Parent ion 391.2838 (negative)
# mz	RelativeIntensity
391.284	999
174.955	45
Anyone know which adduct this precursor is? [M-H]-. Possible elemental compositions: C17H37FN6O3 (-0.1 ppm), C22H42F2OS (-3.5 ppm), C24H40O4 (-4.0 ppm); 10 CHNOPSFCl formulas within 5 ppm. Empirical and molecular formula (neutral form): C24H40O4. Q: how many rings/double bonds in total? 5. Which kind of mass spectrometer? Orbitrap ID-X. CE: 20% (normalized).
